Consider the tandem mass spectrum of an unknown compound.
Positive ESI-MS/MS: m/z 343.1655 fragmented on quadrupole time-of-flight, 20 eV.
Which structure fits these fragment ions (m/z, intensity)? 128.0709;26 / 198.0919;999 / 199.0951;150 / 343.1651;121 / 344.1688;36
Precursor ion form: [M+H]+
Neutral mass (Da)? 342.1580
Which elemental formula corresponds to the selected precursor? C19H23N2O4+
Formula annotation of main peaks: 198.0919 C13H12NO+
What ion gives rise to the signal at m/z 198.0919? C13H12NO+
Which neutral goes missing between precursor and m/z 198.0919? C6H11NO3
Formula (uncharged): C19H22N2O4
Degrees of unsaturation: 10
Does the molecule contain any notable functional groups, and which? carboxylic acid, amide, benzene ring, morpholine
Candidate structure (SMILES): O=C(O)CC1CN(C(=O)c2cccn2CCc2ccccc2)CCO1
Compound: 2-{4-[1-(2-phenylethyl)-1H-pyrrole-2-carbonyl]morpholin-2-yl}acetic acid
